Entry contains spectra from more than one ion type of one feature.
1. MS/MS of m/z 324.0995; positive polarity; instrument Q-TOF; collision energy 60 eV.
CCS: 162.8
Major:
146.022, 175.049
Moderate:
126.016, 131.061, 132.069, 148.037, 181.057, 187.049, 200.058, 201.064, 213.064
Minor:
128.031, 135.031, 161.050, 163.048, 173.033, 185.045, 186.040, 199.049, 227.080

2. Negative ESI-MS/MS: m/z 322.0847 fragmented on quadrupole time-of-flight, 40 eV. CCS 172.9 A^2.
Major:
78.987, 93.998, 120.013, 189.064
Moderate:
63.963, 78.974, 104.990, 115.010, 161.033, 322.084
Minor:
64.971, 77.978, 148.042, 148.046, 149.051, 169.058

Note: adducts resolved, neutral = 323.0922 from 324.0995 as [M+H]+; 323.0920 from 322.0847 as [M-H]-.
Formula: C12H16F3N3O2S
Fragments: from the [M+H]+ precursor, 201.064 C9H8F3N2+; 187.049 C8H6F3N2+; 175.049 C7H6F3N2+; 148.037 C6H5F3N+; 146.022 C6H3F3N+
Smiles: CS(=O)(=O)NC1CCN(c2ccc(C(F)(F)F)cn2)CC1
